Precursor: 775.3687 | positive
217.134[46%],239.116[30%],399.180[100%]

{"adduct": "[2M+Na]+", "formula": "C22H24N4O2", "smiles": "Cc1ccccc1-c1noc(CN2CCCC(C(=O)Nc3ccccc3)C2)n1", "instrument": "Bruker timsTOF Pro 2", "collision_energy": "60 eV", "ccs": "254.4"}
